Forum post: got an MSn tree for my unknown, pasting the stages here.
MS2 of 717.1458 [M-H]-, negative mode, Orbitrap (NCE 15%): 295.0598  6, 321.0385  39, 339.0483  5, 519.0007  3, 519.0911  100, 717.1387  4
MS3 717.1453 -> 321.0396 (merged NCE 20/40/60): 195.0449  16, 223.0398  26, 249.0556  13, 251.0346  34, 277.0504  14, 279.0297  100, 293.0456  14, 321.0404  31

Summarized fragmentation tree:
C36H29O16- -(C18H20O10)-> C18H9O6-
- Neutral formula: C36H30O16
- Identify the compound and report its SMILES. O=C(C=Cc1ccc(O)c2c1C(C(=O)OC(Cc1ccc(O)c(O)c1)C(=O)O)C(c1ccc(O)c(O)c1)O2)OC(Cc1ccc(O)c(O)c1)C(=O)O
- Title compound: Salvianolic acid B
- Which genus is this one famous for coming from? Salvia
